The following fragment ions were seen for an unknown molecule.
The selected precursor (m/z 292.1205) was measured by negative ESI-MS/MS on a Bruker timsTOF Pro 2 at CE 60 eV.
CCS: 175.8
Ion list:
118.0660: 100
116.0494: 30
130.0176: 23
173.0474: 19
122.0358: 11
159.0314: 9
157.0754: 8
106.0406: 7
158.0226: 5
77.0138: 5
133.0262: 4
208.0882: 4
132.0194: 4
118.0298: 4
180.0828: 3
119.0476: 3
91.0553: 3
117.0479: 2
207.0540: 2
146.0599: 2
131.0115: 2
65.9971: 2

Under [M-H]-, neutral M equals 292.1205 + 1.0073 = 293.1278 Da.
Of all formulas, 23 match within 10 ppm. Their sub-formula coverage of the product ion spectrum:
C16H15N5O +0.4 ppm, 97%
C13H16FN5O2 -3.5 ppm, 96%
C14H20N3O2P -5.2 ppm, 96%
C15H20ClN3O -5.8 ppm, 92%
Coverage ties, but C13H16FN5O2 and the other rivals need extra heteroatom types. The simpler C16H15N5O is right (+0.4 ppm; RDBE 12).
Fragment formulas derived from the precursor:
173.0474 C8H5N4O-, loss of C8H9N
159.0314 C7H3N4O-, loss of C9H11N
158.0226 C7H2N4O-, loss of C9H12N
118.0660 C8H8N-, loss of C8H6N4O
116.0494 C8H6N-, loss of C8H8N4O
Solution: 2-cyclopropyl-N-{2-methyl-[1,2,4]triazolo[1,5-a]pyridin-6-yl}pyridine-4-carboxamide (C16H15N5O), SMILES Cc1nc2ccc(NC(=O)c3ccnc(C4CC4)c3)cn2n1.
